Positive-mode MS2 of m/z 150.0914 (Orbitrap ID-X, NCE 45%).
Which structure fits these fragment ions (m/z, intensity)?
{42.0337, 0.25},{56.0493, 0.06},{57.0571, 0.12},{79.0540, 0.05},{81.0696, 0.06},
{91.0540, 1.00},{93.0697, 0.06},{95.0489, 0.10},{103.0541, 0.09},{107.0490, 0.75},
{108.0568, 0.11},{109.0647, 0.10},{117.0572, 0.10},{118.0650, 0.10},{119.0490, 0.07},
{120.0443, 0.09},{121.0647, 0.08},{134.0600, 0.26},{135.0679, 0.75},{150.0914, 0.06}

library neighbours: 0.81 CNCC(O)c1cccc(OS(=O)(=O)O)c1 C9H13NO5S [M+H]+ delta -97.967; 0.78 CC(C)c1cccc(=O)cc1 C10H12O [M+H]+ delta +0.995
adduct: [M+H-H2O]+
formula: C9H13NO2
fragments: 135.0679 C8H9NO+, 134.0600 C8H8NO+, 108.0568 C7H8O+, 107.0490 C7H7O+, 95.0489 C6H7O+, 91.0540 C7H7+, 57.0571 C3H7N+, 42.0337 C2H4N+
neutral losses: CH3 (a methyl radical) to 135.0679
smiles: CNCC(O)c1ccc(O)cc1
name: (-)-Synephrine
main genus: Citrus
